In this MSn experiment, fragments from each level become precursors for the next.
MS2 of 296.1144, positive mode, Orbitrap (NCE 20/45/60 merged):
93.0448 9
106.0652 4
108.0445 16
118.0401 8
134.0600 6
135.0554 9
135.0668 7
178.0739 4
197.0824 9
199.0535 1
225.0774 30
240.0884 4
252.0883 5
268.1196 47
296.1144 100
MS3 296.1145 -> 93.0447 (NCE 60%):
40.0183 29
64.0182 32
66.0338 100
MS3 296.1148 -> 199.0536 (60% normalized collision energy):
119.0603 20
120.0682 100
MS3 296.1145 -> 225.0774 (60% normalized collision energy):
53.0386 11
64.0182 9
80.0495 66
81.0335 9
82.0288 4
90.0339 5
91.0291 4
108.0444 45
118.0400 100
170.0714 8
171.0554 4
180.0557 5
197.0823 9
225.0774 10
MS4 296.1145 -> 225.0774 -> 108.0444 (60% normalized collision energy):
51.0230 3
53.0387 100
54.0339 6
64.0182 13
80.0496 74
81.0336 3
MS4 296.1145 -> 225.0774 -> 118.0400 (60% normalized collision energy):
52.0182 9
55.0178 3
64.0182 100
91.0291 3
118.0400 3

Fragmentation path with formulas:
C15H14N5O2+ -(C10H9N3O2)-> C5H5N2+
C15H14N5O2+ -(C3H5NO)-> C12H9N4O+ -(C6H3N3)-> C6H6NO+
C15H14N5O2+ -(C3H5NO)-> C12H9N4O+ -(C6H5NO)-> C6H4N3+
- which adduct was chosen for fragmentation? [M+H]+
- Formula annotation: C15H13N5O2
- Identify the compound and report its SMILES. CC1Oc2ccc(Nc3ncnc4[nH]ccc34)cc2NC1=O
- So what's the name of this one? 2-methyl-6-({7H-pyrrolo[2,3-d]pyrimidin-4-yl}amino)-3,4-dihydro-2H-1,4-benzoxazin-3-one
